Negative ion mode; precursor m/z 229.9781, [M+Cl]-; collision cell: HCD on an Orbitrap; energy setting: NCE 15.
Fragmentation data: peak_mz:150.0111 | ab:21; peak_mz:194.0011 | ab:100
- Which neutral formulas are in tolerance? C9H6ClNO2 (0.0 ppm), C8H6NO3P (+0.9 ppm), C4H7Cl2N5 (+4.3 ppm), C5H7FNO4P (-5.0 ppm); 6 CHNOPSFCl formulas within 5 ppm
- Determine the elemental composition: C9H6ClNO2
- Functional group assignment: carboxylic acid; benzene ring; indole; aryl chloride
- Structural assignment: c1cc(Cl)cc2cc(C(=O)O)[nH]c12
- Chemical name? 5-Chloroindole-2-carboxylic acid
